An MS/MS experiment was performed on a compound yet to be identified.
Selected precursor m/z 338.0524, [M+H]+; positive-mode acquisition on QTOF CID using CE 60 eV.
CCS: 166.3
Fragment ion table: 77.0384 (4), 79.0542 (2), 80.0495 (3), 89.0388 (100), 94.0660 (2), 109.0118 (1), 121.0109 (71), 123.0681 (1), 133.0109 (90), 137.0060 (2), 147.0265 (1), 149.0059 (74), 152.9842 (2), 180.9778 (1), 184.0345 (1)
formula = C15H15NO4S2
smiles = O=C(O)C1CC2CCC1N2S(=O)(=O)c1csc2ccccc12
